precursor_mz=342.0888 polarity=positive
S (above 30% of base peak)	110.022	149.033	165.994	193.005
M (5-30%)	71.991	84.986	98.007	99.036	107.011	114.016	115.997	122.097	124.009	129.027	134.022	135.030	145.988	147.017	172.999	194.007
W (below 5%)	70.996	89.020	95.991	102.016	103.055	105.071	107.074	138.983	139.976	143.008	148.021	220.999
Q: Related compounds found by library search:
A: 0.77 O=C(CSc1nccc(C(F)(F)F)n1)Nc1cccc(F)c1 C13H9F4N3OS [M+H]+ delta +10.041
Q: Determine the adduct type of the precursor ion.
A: [M+H]+
Q: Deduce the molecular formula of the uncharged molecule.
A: C15H14F3N3OS
Q: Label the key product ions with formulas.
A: 193.005 C6H4F3N2S+; 149.033 C5H4F3N2+; 147.017 C5H2F3N2+; 145.988 C5H2F2NS+; 71.991 C2H2NS+
Q: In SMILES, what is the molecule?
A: Cc1ccc(NC(=O)CSc2nccc(C(F)(F)F)n2)c(C)c1
Q: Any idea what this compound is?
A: N-(2,4-dimethylphenyl)-2-{[4-(trifluoromethyl)pyrimidin-2-yl]sulfanyl}acetamide
Q: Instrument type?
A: Bruker timsTOF Pro 2
Q: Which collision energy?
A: 60 eV
Q: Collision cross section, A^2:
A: 253.4
